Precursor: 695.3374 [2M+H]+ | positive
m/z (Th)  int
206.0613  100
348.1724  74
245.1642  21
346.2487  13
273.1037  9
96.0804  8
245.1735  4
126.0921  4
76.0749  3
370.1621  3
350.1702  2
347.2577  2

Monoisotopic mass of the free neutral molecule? 347.1645
Deduce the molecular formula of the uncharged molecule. C18H22FN3O3
How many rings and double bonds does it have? 9
Compound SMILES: CN1CCOC2CN(C(=O)c3cc(N4CCCC4=O)ccc3F)CC21
MS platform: Bruker timsTOF Pro 2
Which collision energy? 60 eV
Collision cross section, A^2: 261.7
